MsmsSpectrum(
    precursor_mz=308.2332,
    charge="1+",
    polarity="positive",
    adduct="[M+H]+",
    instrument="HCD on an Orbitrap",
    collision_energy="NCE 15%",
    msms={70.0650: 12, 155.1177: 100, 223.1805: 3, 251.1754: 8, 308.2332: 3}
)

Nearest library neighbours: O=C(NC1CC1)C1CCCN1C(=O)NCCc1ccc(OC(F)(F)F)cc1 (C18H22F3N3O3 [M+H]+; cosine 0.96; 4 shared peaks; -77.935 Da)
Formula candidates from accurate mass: C17H29N3O2 (-0.2 ppm), C10H29N9S (-2.4 ppm), C12H30ClN7 (+2.6 ppm), C14H30FN3O3 (-3.9 ppm), C10H26FN9O (+4.8 ppm)
Formula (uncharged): C17H29N3O2
Assign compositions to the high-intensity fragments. 251.1754 C14H23N2O2+, 155.1177 C8H15N2O+, 70.0650 C4H8N+
Structure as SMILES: CC(NC(=O)N1CCCC1C(=O)NC1CC1)C1CCCCC1
